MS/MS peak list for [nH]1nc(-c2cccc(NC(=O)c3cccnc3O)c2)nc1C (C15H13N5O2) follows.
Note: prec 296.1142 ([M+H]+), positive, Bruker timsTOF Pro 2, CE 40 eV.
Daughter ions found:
278.104 / 4 (C15H12N5O+); 223.087 / 5; 209.072 / 5; 175.099 / 92 (C9H11N4+); 158.072 / 4 (C9H8N3+); 134.072 / 4;
122.024 / 100 (C6H4NO2+); 94.030 / 24 (C5H4NO+)
